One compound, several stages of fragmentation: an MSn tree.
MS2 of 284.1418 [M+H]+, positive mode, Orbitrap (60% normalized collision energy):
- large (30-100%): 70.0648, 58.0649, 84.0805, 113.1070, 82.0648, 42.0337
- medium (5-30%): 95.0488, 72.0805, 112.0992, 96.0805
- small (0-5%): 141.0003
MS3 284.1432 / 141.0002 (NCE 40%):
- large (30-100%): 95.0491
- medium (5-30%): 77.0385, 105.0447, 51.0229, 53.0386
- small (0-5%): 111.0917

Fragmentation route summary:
C13H22N3O2S+, minus C7H17N3 gives C6H5O2S+
formula: C13H21N3O2S
smiles: c1(S(=O)(=O)NCC2CN(C)CCN2C)ccccc1
